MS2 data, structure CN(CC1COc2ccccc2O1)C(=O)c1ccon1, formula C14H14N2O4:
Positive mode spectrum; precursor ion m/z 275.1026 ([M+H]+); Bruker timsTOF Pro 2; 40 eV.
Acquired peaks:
++ (5-30%) | 80.050 [C5H6N+] 82.029 [C4H4NO+] 84.044 [C4H6NO+] 93.070 [C7H9+] 107.049 [C7H7O+] 119.061 [C7H7N2+]
+++ (30-100%) | 77.039 [C6H5+] 91.054 [C7H7+] 96.008 [C4H2NO2+] 103.054 [C8H7+] 121.029 [C7H5O2+] 121.065 [C8H9O+]
Collision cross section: 156.0
